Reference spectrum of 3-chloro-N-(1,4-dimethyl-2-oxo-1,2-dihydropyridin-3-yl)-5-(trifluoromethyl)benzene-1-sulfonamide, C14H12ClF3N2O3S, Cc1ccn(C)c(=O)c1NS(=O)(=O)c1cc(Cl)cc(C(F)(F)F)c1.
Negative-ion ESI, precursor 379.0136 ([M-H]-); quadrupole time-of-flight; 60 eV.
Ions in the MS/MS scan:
intense: [122.0487 [C6H6N2O-]	178.9889]
moderate: [137.0724 [C7H9N2O-]	194.9832]
Collision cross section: 176.3
